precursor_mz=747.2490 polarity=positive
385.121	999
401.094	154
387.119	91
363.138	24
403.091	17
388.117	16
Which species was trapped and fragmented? [2M+Na]+. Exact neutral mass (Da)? 362.1300. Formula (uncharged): C18H22N2O4S. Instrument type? Bruker timsTOF Pro 2. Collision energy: 20/40/60 eV combined. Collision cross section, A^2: 264.3.
